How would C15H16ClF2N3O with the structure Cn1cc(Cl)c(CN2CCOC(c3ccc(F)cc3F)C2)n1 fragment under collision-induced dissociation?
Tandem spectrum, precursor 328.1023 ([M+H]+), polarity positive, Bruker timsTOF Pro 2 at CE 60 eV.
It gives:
67.0428	6
75.0006	5
87.9959	7
89.0033	4
93.0453	3
94.0526	3
101.0033	10
102.0108	11
129.0221	100
166.0473	2
Collision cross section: 172.2
